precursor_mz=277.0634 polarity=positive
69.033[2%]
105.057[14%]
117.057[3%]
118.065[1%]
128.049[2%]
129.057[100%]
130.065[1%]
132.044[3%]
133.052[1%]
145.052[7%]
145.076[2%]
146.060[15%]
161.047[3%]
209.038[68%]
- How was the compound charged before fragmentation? [M+H]+
- Candidate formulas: C9H16F3O2PS (+0.2 ppm), C6H15ClFN4O3P (+2.5 ppm), C13H12N2O3S (-2.7 ppm); 22 CHNOPSFCl formulas within 5 ppm
- Which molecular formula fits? C13H12N2O3S
- Translate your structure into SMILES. O=C(NS(=O)(=O)c1cccc2ncccc12)C1CC1
- Instrument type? Orbitrap ID-X
- Collision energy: NCE 60
